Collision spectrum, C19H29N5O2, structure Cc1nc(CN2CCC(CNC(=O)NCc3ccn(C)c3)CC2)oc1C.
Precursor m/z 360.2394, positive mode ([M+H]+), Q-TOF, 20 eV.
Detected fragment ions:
-----
- pic 360.2396 / 5 "C19H30N5O2+"
- pic 265.1664 / 5 "C13H21N4O2+"
- pic 263.1871 / 5 "C14H23N4O+"
- pic 250.1554 / 100 "C13H20N3O2+"
- pic 153.1026 / 3 "C8H13N2O+"
- pic 141.1030 / 2 "C7H13N2O+"
- pic 110.0606 / 5 "C6H8NO+"
- pic 94.0657 / 38 "C6H8N+"
-----
CCS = 193.1
